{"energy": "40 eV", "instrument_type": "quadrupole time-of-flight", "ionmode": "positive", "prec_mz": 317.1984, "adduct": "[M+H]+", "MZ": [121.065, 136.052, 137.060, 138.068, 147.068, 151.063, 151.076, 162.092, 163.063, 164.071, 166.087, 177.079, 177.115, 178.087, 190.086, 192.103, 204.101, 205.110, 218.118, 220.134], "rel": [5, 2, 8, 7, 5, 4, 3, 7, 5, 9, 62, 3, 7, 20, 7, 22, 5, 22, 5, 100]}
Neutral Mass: 316.1899
Formula: C17H24N4O2
Fragments: 220.134 C13H18NO2+, 192.103 C11H14NO2+, 190.086 C11H12NO2+, 178.087 C10H12NO2+, 166.087 C9H12NO2+, 164.071 C9H10NO2+, 162.092 C10H12NO+, 137.060 C8H9O2+
Smiles: COc1cc(OC)cc(N2CCC(NCc3cc[nH]n3)CC2)c1
